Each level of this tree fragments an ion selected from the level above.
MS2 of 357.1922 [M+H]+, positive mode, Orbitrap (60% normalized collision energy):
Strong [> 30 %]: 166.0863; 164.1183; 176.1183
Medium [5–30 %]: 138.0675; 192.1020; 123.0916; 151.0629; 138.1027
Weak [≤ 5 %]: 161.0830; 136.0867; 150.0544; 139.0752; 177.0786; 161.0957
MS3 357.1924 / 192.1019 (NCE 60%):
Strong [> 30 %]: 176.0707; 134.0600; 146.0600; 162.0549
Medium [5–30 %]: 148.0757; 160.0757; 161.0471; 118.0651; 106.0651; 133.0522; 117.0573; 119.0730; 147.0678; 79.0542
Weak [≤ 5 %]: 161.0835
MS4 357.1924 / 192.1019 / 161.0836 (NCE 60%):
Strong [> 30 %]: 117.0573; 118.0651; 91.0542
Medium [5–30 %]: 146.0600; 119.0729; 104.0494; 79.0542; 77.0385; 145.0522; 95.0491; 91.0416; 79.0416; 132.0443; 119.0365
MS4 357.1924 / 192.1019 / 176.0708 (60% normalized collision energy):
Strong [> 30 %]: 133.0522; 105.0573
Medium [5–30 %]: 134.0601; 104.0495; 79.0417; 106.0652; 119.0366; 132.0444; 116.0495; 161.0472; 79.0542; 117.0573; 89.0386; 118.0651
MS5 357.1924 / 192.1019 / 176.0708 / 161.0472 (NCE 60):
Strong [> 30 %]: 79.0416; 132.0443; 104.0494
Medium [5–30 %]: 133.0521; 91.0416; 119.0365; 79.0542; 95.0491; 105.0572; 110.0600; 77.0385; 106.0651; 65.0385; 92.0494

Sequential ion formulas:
C19H25N4O3+, minus C8H11N3O gives C11H14NO2+, minus CH3O gives C10H11NO+
C19H25N4O3+, minus C8H11N3O gives C11H14NO2+, minus CH4 gives C10H10NO2+, minus CH3 gives C9H7NO2+
1. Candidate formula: C19H24N4O3
2. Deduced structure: COc1cc(OC)cc(N2CCC(N(C)c3nc(C)cc(C)n3)C2=O)c1
